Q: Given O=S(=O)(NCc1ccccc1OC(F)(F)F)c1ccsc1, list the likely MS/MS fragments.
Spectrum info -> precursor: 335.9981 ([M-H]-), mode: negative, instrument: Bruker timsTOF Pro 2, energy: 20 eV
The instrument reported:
336.000 100
251.995 76
146.959 28
84.991 5
82.996 3
64.971 6
